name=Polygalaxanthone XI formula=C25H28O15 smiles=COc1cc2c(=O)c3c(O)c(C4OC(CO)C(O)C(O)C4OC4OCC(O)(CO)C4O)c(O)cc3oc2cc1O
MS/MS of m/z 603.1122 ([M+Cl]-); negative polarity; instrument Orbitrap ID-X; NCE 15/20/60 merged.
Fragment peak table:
above 30% of base peak: 272.0328 [C14H8O6-]	297.0406 [C16H9O6-]	567.1355 [C25H27O15-]	59.0133 [C2H3O2-]	282.0171 [C15H6O6-]	345.0621 [C17H13O8-]	315.0517 [C16H11O7-]	286.0487 [C15H10O6-]
